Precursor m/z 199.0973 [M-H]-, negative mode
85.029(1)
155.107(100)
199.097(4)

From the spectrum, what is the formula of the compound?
C10H16O4
Class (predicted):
Carboxylic acids and derivatives
Which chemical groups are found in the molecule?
carboxylic acid
Propose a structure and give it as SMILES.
CC1(C(=O)O)CCC(C(=O)O)C1(C)C
Instrument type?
Orbitrap ID-X
Which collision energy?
45% (normalized)
